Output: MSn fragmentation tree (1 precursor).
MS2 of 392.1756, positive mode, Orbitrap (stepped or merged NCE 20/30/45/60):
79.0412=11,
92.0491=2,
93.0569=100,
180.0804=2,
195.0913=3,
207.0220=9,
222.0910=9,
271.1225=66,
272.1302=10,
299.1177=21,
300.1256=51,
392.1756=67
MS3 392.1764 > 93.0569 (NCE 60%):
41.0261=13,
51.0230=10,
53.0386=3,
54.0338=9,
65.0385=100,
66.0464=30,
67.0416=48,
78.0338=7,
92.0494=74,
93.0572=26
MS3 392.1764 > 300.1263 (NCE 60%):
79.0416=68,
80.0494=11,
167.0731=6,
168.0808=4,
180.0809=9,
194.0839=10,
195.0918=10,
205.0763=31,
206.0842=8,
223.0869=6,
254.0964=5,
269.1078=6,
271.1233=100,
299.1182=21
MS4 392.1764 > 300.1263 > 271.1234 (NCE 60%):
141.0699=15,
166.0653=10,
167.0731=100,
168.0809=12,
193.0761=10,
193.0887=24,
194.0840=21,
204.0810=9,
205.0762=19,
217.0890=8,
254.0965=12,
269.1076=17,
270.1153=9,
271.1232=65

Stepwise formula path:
C26H22N3O+ -(C20H15N2O)-> C6H7N+
C26H22N3O+ -(C6H6N)-> C20H16N2O+ -(CHO)-> C19H15N2+
{"adduct": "[M+H]+", "formula": "C26H21N3O", "class": "Organoheterocyclic compounds > Indoles and derivatives", "smiles": "O=C1N(c2ccccc2)c2ccccc2C1(Cc1ccncc1)Cc1ccncc1", "name": "Linopirdine"}
